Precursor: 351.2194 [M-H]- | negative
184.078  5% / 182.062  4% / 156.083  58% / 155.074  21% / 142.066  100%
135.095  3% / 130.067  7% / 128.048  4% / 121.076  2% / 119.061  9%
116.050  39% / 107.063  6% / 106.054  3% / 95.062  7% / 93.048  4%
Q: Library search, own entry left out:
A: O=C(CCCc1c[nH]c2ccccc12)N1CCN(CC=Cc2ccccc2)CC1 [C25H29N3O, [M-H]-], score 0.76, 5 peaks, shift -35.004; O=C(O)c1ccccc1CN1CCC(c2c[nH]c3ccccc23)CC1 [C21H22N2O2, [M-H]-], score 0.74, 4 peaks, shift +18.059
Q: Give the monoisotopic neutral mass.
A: 352.2263
Q: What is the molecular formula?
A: C21H28N4O
Q: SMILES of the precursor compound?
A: CC(C)C(CNC(=O)CCCc1c[nH]c2ccccc12)c1ccnn1C
Q: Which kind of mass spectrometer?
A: Bruker timsTOF Pro 2
Q: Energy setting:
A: 60 eV
Q: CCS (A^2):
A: 181.1
